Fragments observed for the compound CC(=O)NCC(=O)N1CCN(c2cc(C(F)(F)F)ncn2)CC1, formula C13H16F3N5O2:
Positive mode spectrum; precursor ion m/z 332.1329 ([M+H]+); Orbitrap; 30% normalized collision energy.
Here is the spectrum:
# BIG PEAKS (over 30%)
233.1006	290.1221
# MID-SIZE PEAKS (5 to 30%)
190.0584	100.0391	72.0442
# SMALL PEAKS (up to 5%)
332.1318	245.1006
